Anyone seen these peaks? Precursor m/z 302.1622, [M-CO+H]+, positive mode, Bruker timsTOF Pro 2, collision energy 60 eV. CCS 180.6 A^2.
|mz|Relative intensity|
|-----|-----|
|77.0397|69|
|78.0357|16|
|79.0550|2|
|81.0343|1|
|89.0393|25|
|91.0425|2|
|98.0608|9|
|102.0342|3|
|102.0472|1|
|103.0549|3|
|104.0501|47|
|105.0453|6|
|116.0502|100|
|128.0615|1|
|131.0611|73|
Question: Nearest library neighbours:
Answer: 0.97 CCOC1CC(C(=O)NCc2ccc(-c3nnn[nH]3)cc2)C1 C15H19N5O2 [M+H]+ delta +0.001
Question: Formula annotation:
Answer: C16H19N5O3
Question: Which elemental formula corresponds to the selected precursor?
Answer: C15H20N5O2+
Question: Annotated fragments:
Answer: 116.0502 C8H6N+; 104.0501 C7H6N+; 103.0549 C8H7+; 102.0342 C7H4N+; 98.0608 C5H8NO+; 89.0393 C7H5+; 78.0357 C5H4N+; 77.0397 C6H5+
Question: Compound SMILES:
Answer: COc1ccc(CN2CC(C(=O)Nc3nncn3C)CC2=O)cc1
